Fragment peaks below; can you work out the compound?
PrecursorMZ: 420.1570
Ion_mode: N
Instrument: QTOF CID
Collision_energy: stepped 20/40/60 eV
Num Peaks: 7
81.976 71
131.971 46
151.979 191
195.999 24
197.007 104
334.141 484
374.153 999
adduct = [M+HCOO]-
formula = C17H24F3N3OS
smiles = CN(Cc1nc(C(F)(F)F)cs1)C(=O)NC1CCCC12CCCCC2
name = 3-methyl-1-{spiro[4.5]decan-1-yl}-3-{[4-(trifluoromethyl)-1,3-thiazol-2-yl]methyl}urea
